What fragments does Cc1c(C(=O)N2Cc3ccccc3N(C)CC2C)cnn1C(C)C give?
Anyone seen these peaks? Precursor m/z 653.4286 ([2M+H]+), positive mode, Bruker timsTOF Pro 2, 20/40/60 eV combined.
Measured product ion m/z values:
Product m/z|height|assignment
151.041|3|
151.086|25|C8H11N2O+
160.114|10|
208.146|13|C11H18N3O+
327.221|100|C19H27N4O+
CCS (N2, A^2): 260.0
